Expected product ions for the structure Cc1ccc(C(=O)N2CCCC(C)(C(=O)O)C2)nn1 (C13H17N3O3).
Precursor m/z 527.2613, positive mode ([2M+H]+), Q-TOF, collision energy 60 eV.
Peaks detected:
{"MZ": [96.0833,97.0884,113.0242,150.0665,218.1293],
 "int": [0.245,0.215,0.273,0.432,1.000]}
CCS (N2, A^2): 232.1
